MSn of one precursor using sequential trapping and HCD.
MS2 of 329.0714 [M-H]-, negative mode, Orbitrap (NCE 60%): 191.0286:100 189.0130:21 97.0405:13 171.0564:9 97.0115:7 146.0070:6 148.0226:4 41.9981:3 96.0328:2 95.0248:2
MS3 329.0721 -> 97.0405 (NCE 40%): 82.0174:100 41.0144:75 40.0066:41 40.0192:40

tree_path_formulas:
C15H13N4O3S- -(C11H8N2O2S)-> C4H5N2O-
formula	C15H14N4O3S
smiles	Cc1cc(NC(=O)Cn2cnc3sc4c(c3c2=O)CCC4)no1
